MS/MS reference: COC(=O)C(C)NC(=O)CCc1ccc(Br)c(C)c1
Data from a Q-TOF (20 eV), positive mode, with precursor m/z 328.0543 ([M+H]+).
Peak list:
#Peak m/z	int
104.0715	100
196.9963	15
268.0335	7
182.9810	6
328.0546	2
296.0281	2
CCS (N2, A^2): 164.2
